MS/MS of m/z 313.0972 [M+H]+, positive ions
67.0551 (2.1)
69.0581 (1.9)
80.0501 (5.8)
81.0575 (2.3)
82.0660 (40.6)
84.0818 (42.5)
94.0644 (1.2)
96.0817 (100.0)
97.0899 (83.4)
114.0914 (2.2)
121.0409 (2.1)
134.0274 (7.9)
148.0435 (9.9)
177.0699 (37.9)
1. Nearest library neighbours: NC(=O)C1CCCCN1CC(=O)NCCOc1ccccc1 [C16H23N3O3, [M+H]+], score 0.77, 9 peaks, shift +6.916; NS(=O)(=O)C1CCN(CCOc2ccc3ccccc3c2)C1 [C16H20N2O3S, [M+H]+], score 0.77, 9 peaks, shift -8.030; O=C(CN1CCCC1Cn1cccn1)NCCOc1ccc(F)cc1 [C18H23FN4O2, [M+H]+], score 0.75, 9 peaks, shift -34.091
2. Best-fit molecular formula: C12H16N4O4S
3. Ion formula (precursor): C12H17N4O4S+
4. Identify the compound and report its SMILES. NS(=O)(=O)C1CCN(Cc2nc(-c3ccco3)no2)CC1
5. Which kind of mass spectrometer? Bruker timsTOF Pro 2
6. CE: 60 eV
7. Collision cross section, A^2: 171.7
